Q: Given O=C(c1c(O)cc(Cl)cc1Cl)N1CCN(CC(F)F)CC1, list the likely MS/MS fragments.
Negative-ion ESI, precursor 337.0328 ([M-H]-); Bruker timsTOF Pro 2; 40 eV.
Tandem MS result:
S (above 30% of base peak): [265.0799 [C13H11F2N2O2-]; 337.0342 [C13H13Cl2F2N2O2-]]
M (5-30%): [160.9563 [C6H3Cl2O-]; 317.0273 [C13H12Cl2FN2O2-]]
W (below 5%): [245.0710; 237.0842 [C12H11F2N2O-]]
Collision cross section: 171.7
